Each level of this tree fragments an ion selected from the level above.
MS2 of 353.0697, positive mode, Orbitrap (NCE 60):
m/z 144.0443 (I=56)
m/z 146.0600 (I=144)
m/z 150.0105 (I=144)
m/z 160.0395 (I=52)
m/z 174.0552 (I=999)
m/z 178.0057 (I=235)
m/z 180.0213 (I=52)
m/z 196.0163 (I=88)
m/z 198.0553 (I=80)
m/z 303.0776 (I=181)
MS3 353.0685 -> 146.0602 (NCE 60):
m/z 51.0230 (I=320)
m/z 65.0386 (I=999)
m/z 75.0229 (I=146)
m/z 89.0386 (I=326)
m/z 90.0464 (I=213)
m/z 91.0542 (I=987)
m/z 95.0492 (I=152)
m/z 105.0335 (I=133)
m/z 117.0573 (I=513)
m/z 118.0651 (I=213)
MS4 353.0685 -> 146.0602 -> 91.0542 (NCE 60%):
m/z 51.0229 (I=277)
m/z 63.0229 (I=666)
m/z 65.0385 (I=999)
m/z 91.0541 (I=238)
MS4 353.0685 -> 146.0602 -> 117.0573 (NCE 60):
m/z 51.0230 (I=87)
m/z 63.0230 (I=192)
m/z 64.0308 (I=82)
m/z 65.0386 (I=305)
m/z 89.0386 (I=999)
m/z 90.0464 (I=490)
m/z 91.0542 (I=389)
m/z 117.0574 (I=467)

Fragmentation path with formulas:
C19H14ClN2O3+ -(C10H6ClNO2)-> C9H8NO+ -(C2HNO)-> C7H7+
C19H14ClN2O3+ -(C10H6ClNO2)-> C9H8NO+ -(CHO)-> C8H7N+
- Fragmented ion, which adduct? [M+H]+
- Neutral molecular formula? C19H13ClN2O3
- Connectivity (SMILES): O=C1C=C(Nc2ccc(Cl)cc2)C(=O)c2c1n(C)c1ccc(O)cc21
- Which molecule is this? Antifungal agent 1
